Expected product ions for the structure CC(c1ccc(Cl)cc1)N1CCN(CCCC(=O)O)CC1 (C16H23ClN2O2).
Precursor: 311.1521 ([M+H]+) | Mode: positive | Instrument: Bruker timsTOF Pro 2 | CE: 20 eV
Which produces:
# LARGE
139.031, 173.129, 311.153
# MEDIUM
155.118, 171.113
# SMALL
103.055
